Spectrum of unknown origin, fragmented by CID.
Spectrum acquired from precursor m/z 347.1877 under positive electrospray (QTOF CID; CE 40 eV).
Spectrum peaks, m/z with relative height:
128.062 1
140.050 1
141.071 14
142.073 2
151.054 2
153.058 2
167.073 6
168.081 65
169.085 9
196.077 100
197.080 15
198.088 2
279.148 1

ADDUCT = [M+H]+
PRECURSOR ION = C21H23N4O+
FORMULA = C21H22N4O
SMILES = Cc1nc(-c2ccccc2)ccc1C(=O)N1CCCC(n2cccn2)C1
